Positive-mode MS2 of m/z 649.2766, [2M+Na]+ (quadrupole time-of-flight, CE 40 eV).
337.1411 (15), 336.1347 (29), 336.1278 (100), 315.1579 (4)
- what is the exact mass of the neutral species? 313.1426
- State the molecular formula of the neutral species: C17H19N3O3
